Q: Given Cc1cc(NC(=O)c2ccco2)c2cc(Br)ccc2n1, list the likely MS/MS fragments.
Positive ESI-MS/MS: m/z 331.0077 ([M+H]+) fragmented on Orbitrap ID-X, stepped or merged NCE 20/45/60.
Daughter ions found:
Abundant:
95.013 237.986 331.007
Less abundant:
94.029 131.073 159.068
Low abundance:
237.002 262.981
